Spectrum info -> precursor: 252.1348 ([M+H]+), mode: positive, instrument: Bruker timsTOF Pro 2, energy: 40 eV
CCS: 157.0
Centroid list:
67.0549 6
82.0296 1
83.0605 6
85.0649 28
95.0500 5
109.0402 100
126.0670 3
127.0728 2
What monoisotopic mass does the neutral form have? 251.1270. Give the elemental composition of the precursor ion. C12H18N3O3+. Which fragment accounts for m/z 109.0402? C5H5N2O+. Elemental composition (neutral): C12H17N3O3. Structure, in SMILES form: COC(=O)CC(NC(=O)c1cn[nH]c1C)C1CC1.
